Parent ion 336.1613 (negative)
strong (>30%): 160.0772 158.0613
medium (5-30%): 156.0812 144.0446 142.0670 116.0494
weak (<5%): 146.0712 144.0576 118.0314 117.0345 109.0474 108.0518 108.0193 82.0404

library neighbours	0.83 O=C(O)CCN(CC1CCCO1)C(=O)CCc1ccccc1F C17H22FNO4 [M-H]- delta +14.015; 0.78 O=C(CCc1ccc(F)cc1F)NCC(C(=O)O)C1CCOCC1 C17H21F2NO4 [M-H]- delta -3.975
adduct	[M-H]-
candidate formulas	C14H29ClN3O2P (0.0 ppm), C18H24FNO4 (-1.1 ppm), C19H25F2NS (+3.0 ppm); 36 CHNOPSFCl formulas within 10 ppm
formula	C18H24FNO4
fragments	160.0772 C10H10NO-, 158.0613 C10H8NO-, 144.0576 C10H8O-, 144.0446 C9H6NO-, 116.0494 C8H6N-, 109.0474 C7H6F-
smiles	C(=O)(C(C)Cc1ccccc1F)N(CCC(=O)O)CC1CCCO1
instrument	Bruker timsTOF Pro 2
collision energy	60 eV
ccs	189.6
